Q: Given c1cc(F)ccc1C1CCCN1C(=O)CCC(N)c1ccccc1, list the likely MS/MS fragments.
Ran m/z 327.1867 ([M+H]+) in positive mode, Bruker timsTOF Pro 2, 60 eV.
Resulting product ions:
"109.045","1.00" "117.070","0.28" "115.054","0.24" "149.077","0.20" "91.054","0.18" "134.053","0.14" "129.071","0.09" "127.054","0.09"
CCS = 179.7
